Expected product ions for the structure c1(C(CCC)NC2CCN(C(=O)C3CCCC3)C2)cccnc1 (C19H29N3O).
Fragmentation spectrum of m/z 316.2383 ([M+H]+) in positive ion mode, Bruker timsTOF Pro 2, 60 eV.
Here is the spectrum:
134.0974	0.26 (C9H12N+)
119.0731	0.45 (C8H9N+)
118.0657	1.00 (C8H8N+)
117.0575	0.02 (C8H7N+)
106.0661	0.04 (C7H8N+)
92.0501	0.75 (C6H6N+)
91.0546	0.04 (C7H7+)
87.0917	0.06 (C4H11N2+)
70.0654	0.09 (C4H8N+)
69.0702	0.07 (C5H9+)
65.0389	0.10 (C5H5+)
